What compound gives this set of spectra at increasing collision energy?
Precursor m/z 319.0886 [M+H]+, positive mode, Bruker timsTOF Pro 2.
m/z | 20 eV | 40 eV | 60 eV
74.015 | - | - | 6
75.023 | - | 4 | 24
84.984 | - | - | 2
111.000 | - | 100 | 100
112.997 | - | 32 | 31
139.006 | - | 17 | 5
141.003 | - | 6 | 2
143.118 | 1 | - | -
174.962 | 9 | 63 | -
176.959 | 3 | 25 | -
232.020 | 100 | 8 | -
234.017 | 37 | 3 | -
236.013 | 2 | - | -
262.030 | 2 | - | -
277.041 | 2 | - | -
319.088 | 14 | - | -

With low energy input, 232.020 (C9H11ClNO2S+) is the prominent product ion; with high energy input, 111.000 (C6H4Cl+) is.
Can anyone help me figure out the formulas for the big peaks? 232.020 C9H11ClNO2S+; 174.962 C6H4ClO2S+; 111.000 C6H4Cl+; 75.023 C6H3+. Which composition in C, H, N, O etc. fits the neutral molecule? C13H19ClN2O3S. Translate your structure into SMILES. CCN(CC(=O)NC(C)C)S(=O)(=O)c1ccccc1Cl.
